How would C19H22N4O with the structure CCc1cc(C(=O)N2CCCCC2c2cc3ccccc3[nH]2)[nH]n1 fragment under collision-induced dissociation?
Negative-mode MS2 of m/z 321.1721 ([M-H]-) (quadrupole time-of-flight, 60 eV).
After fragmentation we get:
116.050 100 C8H6N-
166.066 85 C12H8N-
155.074 74 C11H9N-
129.058 71 C9H7N-
130.065 43 C9H8N-
199.124 36 C13H15N2-
95.062 36 C5H7N2-
182.097 27 C13H12N-
80.038 20 C4H4N2-
168.080 14 C12H10N-
170.096 12 C12H12N-
197.108 11 C13H13N2-
93.045 9 C5H5N2-
225.102 6 C14H13N2O-
142.066 6 C10H8N-
120.056 6 C6H6N3-
78.036 4 C5H4N-
180.080 4 C13H10N-
138.065 4 C6H8N3O-
105.033 3
CCS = 183.8
